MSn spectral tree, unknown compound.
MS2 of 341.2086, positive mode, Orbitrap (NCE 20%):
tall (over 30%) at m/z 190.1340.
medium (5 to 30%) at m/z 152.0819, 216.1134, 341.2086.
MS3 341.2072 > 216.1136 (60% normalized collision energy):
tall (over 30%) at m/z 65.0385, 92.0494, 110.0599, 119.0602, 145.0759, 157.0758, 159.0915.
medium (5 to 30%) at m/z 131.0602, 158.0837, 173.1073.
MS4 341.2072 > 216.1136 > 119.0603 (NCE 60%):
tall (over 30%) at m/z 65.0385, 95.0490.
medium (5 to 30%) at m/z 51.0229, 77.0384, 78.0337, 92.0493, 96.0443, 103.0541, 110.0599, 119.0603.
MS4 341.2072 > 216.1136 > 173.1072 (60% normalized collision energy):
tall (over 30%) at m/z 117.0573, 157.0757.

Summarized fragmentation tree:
C18H25N6O+ -(C6H11N3)-> C12H14N3O+ -(C5H7NO)-> C7H7N2+
C18H25N6O+ -(C6H11N3)-> C12H14N3O+ -(CHNO)-> C11H13N2+
Ion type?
[M+H]+
Provide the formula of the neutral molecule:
C18H24N6O
Report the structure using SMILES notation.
CC(C)n1cc(NC(=O)N2Cc3ncccc3N3CCCC3C2)cn1
